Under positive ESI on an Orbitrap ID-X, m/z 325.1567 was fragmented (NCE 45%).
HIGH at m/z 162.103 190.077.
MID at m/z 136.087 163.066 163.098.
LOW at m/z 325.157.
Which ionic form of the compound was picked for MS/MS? [M+H]+
Empirical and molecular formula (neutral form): C17H17FN6
Composition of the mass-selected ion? C17H18FN6+
Formula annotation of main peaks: 190.077 C10H9FN3+, 162.103 C9H12N3+, 136.087 C7H10N3+
Give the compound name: 7-fluoro-4-[4-(4-methylpyrimidin-2-yl)piperazin-1-yl]quinazoline
Please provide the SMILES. Cc1ccnc(N2CCN(c3ncnc4cc(F)ccc34)CC2)n1
